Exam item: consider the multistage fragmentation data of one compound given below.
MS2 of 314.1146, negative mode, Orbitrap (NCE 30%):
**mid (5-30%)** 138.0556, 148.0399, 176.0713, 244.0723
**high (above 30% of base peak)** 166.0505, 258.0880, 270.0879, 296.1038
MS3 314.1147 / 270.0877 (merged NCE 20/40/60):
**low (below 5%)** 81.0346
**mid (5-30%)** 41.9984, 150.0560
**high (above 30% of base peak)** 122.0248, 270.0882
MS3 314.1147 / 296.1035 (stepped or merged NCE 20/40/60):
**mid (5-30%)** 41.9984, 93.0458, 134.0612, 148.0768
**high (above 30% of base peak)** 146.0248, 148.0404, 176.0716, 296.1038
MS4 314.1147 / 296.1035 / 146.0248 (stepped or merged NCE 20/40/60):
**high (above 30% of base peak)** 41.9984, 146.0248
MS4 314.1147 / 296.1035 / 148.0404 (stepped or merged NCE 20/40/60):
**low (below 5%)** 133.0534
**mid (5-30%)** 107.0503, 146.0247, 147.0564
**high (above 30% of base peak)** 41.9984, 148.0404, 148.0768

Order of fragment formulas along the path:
C16H16N3O4-, minus C2H4O gives C14H12N3O3-
C16H16N3O4-, minus H2O gives C16H14N3O3-, minus C8H10N2O gives C8H4NO2-
C16H16N3O4-, minus H2O gives C16H14N3O3-, minus C8H8N2O gives C8H6NO2-
{"adduct": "[M-H]-", "formula": "C16H17N3O4", "smiles": "CC(C(=O)Nc1ccncc1)N1C(=O)C2C3CCC(O3)C2C1=O"}
